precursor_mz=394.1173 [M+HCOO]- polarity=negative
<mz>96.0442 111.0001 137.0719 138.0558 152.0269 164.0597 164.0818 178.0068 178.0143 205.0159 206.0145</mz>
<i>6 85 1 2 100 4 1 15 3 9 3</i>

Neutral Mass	349.1193
Formula	C17H20ClN3O3
Fragments	178.0068 C9H5ClNO-, 152.0269 C8H7ClN-, 111.0001 C6H4Cl-, 96.0442 C5H6NO-
Rdbe	9
Smiles	N(C(=O)NC(COC)c1ccc(Cl)cc1)c1c(C)noc1C1CC1
Instrument	Bruker timsTOF Pro 2
Collision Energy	40 eV
Ccs	207.0
